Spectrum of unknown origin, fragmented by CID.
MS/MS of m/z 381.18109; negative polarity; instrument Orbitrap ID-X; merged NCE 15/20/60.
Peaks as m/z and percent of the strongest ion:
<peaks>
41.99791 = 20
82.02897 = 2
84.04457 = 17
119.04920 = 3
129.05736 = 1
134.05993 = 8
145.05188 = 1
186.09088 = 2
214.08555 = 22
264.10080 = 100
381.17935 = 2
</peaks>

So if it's [M-H]-, the molecule itself is 381.18109 + 1.0073 = 382.1884 Da.
Tolerance 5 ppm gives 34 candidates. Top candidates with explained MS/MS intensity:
C16H27N6O3P +0.4 ppm, 100%
C22H26N2O4 -2.3 ppm, 100%
C18H22N8O2 +4.7 ppm, 100%
Both C22H26N2O4 and C18H22N8O2 account for the product ions equally. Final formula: C22H26N2O4 (-2.3 ppm, RDBE 11).
Fragment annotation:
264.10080 C17H14NO2-, loss of C5H11NO2
214.08555 C13H12NO2-, loss of C9H13NO2
134.05993 C8H8NO-, loss of C14H17NO3
84.04457 C4H6NO-, loss of C18H19NO3
41.99791 CNO-, loss of C21H25NO3; cyanate
Substructures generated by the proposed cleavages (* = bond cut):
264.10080 *C(=O)C(Cc1ccccc1)NC(=O)c1ccc(C)cc1
214.08555 *C(=O)CCCNC(=O)C(*)Cc1ccccc1
134.05993 *NC(=O)c1ccc(C)cc1
The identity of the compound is N(CCCC(=O)OC)C(=O)C(Cc1ccccc1)NC(=O)c1ccc(C)cc1, formula C22H26N2O4.
